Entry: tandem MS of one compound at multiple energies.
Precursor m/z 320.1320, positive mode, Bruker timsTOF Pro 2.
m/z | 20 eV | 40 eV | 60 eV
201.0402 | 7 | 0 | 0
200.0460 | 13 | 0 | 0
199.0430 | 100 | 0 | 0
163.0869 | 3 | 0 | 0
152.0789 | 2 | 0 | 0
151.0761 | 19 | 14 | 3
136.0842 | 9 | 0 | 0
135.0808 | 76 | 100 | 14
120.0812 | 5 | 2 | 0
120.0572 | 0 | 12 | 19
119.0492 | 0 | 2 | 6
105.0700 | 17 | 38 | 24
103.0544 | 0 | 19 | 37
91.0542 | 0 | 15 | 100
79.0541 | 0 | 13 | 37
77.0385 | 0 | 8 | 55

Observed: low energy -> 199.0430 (C9H11O3S+) base peak; high energy -> 91.0542 (C7H7+) base peak.
Q: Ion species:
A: [M+H]+
Q: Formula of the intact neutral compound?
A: C17H21NO3S
Q: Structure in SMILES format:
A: c1(S(=O)(=O)NCCc2ccccc2)cc(C)c(OC)cc1C
